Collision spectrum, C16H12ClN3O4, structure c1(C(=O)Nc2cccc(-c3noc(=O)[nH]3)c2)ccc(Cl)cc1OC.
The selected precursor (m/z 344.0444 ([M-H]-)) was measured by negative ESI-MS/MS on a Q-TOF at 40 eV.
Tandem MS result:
301.039 : 93.9 / 284.026 : 5.7 / 268.029 : 42.4 C14H7ClN3O- / 257.036 : 7.0 / 232.053 : 5.4 C14H6N3O- / 202.025 : 24.8 C9H4N3O3- / 175.038 : 15.2 / 159.019 : 74.6 C8H3N2O2- / 158.036 : 97.1 C8H4N3O- / 151.991 : 15.0 C7H3ClNO- / 131.049 : 100.0 / 124.979 : 4.1 C6H2ClO-
